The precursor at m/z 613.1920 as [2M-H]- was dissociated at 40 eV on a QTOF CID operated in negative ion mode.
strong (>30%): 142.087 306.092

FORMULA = C14H17N3O3S
SMILES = O=C(Cc1cn2ccsc2n1)NC1(C(=O)O)CCCCC1
